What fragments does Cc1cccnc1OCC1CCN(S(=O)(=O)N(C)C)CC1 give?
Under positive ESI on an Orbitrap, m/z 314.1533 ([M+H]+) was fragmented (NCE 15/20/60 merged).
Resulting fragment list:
# >30%
108.0110; 205.1006
# 5-30%
44.0493
# <5%
96.0804; 97.0883; 98.0960
